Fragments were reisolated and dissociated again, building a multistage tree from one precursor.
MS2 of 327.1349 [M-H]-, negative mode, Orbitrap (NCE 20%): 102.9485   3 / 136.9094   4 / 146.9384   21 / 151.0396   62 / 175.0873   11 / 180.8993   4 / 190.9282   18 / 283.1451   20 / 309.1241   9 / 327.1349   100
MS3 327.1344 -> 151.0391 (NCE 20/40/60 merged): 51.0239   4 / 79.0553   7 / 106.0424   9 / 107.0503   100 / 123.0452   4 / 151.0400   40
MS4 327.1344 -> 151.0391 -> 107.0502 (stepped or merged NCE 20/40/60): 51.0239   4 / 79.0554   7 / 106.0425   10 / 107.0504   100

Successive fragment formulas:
C18H19N2O4- -(C10H12N2O)-> C8H7O3- -(CO2)-> C7H7O-
{"formula": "C18H20N2O4", "smiles": "O=C(O)C1CC=CCC1C(=O)Nc1ccc(N2CCCC2=O)cc1", "name": "6-{[4-(2-oxo-1-pyrrolidinyl)anilino]carbonyl}-3-cyclohexene-1-carboxylic acid"}
